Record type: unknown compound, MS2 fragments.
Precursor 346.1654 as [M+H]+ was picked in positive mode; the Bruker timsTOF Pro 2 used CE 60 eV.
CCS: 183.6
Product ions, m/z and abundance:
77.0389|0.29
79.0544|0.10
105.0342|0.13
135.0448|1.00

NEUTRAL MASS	345.1576
FRAGMENTS	135.0448 C8H7O2+; 105.0342 C7H5O+; 79.0544 C6H7+; 77.0389 C6H5+
DIAGNOSTIC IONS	135.0448 = methylenedioxybenzyl or methoxybenzoyl; 77.0389 = phenyl
FORMULA	C19H23NO5
RDBE	9
GROUPS	carboxylic acid; amide; benzene ring
SMILES	C1(N(Cc2ccc3c(c2)OCO3)C(=O)C2CC(C(=O)O)C2)CCCC1
